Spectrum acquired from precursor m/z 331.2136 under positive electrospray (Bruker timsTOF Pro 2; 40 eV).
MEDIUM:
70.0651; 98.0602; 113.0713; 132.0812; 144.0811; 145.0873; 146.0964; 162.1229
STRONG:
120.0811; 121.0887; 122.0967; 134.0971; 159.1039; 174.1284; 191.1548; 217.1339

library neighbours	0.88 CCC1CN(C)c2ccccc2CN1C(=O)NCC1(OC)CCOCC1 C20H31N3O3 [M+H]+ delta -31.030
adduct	[M+H]+
formula	C18H26N4O2
fragments	174.1284 C12H16N+, 134.0971 C9H12N+, 122.0967 C8H12N+
smiles	CCC1CN(C)c2ccccc2CN1C(=O)NC1CCN(C)C1=O
name	3-ethyl-1-methyl-N-(1-methyl-2-oxopyrrolidin-3-yl)-2,3,4,5-tetrahydro-1H-1,4-benzodiazepine-4-carboxamide
